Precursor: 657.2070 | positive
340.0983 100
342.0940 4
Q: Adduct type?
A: [2M+Na]+
Q: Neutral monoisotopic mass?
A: 317.1086
Q: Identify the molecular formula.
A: C17H19NO3S
Q: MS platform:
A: Bruker timsTOF Pro 2
Q: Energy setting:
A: 40 eV
Q: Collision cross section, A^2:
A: 246.8
